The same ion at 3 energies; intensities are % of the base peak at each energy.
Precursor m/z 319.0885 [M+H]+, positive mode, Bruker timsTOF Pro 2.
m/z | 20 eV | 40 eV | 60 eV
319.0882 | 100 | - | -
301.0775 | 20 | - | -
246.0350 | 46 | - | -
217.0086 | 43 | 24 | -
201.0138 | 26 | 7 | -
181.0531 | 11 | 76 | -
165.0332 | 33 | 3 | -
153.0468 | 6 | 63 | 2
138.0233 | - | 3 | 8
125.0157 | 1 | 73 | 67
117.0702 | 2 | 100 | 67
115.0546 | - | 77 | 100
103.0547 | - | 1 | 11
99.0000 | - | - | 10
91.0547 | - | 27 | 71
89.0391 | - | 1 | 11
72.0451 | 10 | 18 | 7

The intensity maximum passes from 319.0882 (C13H20ClN2O3S+) at low energy to 115.0546 (C9H7+) at high energy.
Peak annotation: 301.0775 C13H18ClN2O2S+, 246.0350 C10H13ClNO2S+, 217.0086 C9H10ClO2S+, 201.0138 C9H10ClOS+, 153.0468 C9H10Cl+, 125.0157 C7H6Cl+, 117.0702 C9H9+, 115.0546 C9H7+
Formula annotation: C13H19ClN2O3S
Tentative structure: CC(C)c1ccc(Cl)c(S(=O)(=O)NCC(=O)N(C)C)c1
